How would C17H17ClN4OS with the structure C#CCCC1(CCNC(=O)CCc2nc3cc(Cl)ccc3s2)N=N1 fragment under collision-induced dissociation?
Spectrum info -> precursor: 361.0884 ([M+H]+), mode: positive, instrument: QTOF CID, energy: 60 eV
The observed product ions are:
-----
• 77.0387|14
• 91.0543|11
• 108.0031|47
• 116.0497|9
• 134.0089|8
• 135.0137|7
• 138.0108|14
• 142.9722|85
• 160.0224|17
• 161.0297|20
• 169.9831|13
• 181.9834|100
• 195.9990|83
-----
